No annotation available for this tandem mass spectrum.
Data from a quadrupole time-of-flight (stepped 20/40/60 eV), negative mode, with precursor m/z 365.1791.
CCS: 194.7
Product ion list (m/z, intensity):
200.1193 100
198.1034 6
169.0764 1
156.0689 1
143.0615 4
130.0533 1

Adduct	[M-H]-
Formula	C21H23FN4O
Name	4-(1H-1,3-benzodiazol-2-yl)-N-[1-(4-fluorophenyl)ethyl]piperidine-1-carboxamide
Smiles	CC(NC(=O)N1CCC(c2nc3ccccc3[nH]2)CC1)c1ccc(F)cc1
